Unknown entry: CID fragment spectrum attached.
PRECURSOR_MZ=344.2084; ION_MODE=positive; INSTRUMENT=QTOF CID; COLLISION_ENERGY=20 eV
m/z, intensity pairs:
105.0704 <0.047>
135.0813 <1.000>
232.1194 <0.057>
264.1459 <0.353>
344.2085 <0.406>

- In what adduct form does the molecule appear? [M+H]+
- Determine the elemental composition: C18H25N5O2
- Structure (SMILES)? COCc1ccc(Cn2nnnc2N2CCOC3(CCCC3)C2)cc1
- Compound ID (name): 9-(1-{[4-(methoxymethyl)phenyl]methyl}-1H-1,2,3,4-tetrazol-5-yl)-6-oxa-9-azaspiro[4.5]decane
